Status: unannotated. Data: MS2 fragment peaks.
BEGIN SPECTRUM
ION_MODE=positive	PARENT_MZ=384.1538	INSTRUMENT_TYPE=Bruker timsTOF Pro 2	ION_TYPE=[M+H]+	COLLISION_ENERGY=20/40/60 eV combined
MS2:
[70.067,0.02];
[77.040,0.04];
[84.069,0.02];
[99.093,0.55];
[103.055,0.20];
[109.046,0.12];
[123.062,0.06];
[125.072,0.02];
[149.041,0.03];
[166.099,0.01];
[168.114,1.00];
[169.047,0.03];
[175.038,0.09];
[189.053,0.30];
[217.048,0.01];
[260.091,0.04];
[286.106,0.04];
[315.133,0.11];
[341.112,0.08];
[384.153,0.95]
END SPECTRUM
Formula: C18H20F3N3O3
Smiles: O=C(CCc1ccccc1OC(F)(F)F)N1CCN(Cc2ccon2)CC1
